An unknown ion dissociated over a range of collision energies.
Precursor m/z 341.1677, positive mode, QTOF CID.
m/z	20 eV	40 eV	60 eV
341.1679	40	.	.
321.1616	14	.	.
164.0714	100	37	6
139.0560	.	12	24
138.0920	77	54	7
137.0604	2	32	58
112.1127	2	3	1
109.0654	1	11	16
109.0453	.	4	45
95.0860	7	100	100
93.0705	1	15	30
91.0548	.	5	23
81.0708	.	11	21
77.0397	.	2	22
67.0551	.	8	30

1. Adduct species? [M+H]+
2. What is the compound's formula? C17H22F2N2O3
3. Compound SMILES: COc1ccc(OC(F)F)c(CNC(=O)N2CCC3CCCC32)c1
